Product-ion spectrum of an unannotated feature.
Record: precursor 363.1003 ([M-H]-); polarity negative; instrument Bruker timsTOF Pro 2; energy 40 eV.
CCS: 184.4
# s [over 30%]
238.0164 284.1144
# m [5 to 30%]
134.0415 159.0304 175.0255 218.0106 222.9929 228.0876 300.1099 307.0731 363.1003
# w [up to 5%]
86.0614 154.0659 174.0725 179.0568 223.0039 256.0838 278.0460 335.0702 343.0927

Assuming [M-H]-, what neutral mass results? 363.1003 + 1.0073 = 364.1076 Da.
Taking C15H19F3N2O3S from the 129 candidates at 10 ppm (+2.0 ppm error, RDBE 6).
With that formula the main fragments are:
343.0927 C15H17F2N2O3S-, loss of hydrogen fluoride (FH)
307.0731 C12H14F3N2O2S-, loss of C3H4O
284.1144 C14H15F3N2O-, loss of CH3O2S
238.0164 C8H7F3NO2S-, loss of C7H11NO
Substructures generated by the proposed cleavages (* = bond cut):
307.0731 *N1CCC(Nc2ccc(S(C)(=O)=O)cc2C(F)(F)F)C1
284.1144 *c1ccc(NC2CCN(C(=O)CC)C2)c(C(F)(F)F)c1
238.0164 *Nc1ccc(S(C)(=O)=O)cc1C(F)(F)F
Pretty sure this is 1-(3-{[4-methanesulfonyl-2-(trifluoromethyl)phenyl]amino}pyrrolidin-1-yl)propan-1-one, C15H19F3N2O3S, SMILES CS(=O)(=O)c1ccc(NC2CCN(C(=O)CC)C2)c(C(F)(F)F)c1.
Any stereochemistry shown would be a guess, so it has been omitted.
